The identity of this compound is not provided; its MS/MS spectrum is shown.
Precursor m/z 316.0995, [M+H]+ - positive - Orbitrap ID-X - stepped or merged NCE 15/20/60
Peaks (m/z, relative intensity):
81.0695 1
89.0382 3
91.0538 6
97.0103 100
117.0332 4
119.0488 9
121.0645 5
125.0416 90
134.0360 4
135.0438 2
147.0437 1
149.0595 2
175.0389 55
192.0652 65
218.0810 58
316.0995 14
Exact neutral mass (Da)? 315.0929. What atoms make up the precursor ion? C17H18NO3S+. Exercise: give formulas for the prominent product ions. 218.0810 C12H12NO3+; 192.0652 C10H10NO3+; 175.0389 C10H7O3+; 125.0416 C7H9S+; 97.0103 C5H5S+. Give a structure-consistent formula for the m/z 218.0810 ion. C12H12NO3+. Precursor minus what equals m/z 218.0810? C5H6S. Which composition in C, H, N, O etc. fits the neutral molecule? C17H17NO3S. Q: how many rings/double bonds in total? 10. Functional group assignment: amide; methoxy; benzene ring; furan; thiophene. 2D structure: COc1cccc2cc(C(=O)NC(C)Cc3cccs3)oc12.
